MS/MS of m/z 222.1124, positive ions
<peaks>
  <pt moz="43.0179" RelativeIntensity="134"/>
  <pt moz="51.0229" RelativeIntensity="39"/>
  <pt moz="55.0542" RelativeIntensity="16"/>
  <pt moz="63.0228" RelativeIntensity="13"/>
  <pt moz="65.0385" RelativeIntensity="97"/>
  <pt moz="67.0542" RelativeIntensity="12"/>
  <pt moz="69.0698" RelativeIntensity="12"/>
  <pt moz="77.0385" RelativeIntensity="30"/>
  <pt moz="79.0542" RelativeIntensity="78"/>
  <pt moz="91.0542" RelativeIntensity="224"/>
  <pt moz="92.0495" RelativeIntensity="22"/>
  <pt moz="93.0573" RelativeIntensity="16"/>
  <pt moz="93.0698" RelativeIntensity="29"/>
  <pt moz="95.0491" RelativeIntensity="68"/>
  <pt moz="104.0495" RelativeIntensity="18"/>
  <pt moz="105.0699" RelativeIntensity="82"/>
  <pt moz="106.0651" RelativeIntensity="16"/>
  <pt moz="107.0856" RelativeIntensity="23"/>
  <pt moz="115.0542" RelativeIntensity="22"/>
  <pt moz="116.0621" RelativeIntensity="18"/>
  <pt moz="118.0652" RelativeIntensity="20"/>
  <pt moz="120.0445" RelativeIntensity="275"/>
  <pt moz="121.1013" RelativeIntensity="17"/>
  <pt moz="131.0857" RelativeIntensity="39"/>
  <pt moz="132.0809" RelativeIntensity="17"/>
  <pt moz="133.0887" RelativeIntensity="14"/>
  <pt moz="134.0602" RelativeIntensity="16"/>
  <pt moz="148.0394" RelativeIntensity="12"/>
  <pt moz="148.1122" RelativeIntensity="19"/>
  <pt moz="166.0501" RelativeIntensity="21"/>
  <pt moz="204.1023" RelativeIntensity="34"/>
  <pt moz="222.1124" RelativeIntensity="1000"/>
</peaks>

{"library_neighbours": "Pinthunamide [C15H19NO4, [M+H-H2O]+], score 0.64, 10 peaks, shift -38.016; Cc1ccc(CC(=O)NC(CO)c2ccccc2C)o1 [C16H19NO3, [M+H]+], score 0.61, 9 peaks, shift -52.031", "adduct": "[M+H]+", "formula": "C12H15NO3", "fragments": "204.1023 C12H14NO2+; 120.0445 C7H6NO+", "neutral_losses": "H2O (water) to 204.1023", "smiles": "CC1(C)CCc2[nH]c(=O)c(C(=O)O)cc2C1", "instrument": "Orbitrap ID-X, MSn scans merged into one pseudo-MS2", "collision_energy": "NCE 20/40/60/75 merged"}
